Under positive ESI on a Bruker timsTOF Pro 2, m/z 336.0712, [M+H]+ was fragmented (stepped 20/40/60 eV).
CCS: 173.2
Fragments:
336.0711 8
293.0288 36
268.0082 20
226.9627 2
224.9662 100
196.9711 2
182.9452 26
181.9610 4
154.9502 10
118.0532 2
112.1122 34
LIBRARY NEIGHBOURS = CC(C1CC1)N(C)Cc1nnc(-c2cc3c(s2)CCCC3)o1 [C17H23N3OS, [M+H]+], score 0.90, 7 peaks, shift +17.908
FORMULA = C15H18BrN3O
SMILES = CC(C1CC1)N(C)Cc1nnc(-c2ccccc2Br)o1
